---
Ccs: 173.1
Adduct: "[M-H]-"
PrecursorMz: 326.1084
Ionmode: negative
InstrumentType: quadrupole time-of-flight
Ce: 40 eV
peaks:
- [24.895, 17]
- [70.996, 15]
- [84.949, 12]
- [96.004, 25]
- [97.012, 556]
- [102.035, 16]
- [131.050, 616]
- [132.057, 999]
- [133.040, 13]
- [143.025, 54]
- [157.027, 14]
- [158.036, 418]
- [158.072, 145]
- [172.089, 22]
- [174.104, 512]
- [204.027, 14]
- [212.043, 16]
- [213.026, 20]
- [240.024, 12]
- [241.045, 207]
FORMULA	C16H17N5OS
SMILES	Cc1ccsc1C(=O)Nc1ccccc1-c1nnnn1C(C)C
